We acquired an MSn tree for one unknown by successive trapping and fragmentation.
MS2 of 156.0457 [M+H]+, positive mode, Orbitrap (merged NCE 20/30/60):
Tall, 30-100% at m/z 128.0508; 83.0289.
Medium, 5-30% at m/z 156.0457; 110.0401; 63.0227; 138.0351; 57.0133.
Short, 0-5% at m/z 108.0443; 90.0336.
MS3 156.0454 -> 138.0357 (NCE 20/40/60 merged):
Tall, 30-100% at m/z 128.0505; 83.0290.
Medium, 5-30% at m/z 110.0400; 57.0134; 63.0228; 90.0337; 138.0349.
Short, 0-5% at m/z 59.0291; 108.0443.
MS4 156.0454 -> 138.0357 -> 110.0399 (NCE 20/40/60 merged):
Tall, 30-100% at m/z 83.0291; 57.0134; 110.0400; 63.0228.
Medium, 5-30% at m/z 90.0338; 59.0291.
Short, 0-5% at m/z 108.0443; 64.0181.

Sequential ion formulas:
C7H7FNO2+ -(H2O)-> C7H5FNO+ -(CO)-> C6H5FN+
Q: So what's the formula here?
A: C7H6FNO2
Q: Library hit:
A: 2-(5-FLUOROPYRIDIN-2-YL)ACETIC ACID
Q: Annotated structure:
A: O=C(O)Cc1ccc(F)cn1
